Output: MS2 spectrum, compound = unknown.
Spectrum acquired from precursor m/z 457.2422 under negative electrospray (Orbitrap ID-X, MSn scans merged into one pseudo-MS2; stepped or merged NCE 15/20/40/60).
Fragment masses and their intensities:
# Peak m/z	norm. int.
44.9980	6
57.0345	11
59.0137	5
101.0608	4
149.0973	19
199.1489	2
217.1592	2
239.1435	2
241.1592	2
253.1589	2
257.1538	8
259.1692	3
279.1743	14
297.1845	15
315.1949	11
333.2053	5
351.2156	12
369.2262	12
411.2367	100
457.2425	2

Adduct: [M+HCOO]-
Neutral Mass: 412.2461
Neutral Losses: CH2O2 (formic acid from the adduct) to 411.2367
Diagnostic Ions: 59.0137 = acetate or sugar cross-ring ion
Formula: C22H36O7
Class: Prenol lipids / Diterpenoids
Groups: ester; alcohol
Smiles: CC(=O)OC1C2CCC3C(C)(O)C4CC(O)C(C)(C)C4(O)C(O)CC13CC2(C)O
Name: Grayanotoxin i
Reported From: Eubotryoides grayana, Rhododendron luteum, among others
